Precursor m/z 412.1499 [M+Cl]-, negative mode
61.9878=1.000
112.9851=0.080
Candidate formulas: C16H31N3O3S2 (-0.5 ppm), C21H25F2NO3 (+0.7 ppm), C24H24FNO2 (+3.7 ppm); 30 CHNOPSFCl formulas within 5 ppm. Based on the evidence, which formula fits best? C21H25F2NO3. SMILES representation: CC(C)Oc1ccc(C(O)CNC(=O)CC(C)c2ccc(F)cc2F)cc1. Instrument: Orbitrap ID-X. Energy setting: NCE 20%.
